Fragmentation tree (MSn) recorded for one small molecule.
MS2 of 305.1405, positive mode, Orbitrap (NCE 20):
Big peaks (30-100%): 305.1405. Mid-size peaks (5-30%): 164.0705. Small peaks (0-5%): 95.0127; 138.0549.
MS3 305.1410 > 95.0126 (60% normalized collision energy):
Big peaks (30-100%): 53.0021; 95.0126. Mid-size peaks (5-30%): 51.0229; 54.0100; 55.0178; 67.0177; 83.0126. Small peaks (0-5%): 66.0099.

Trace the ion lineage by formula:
C15H18FN4O2+ -(C10H15FN4)-> C5H3O2+
Which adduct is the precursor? [M+H]+. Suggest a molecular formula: C15H17FN4O2. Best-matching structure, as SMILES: CCc1ncnc(N2CCN(C(=O)c3ccco3)CC2)c1F.
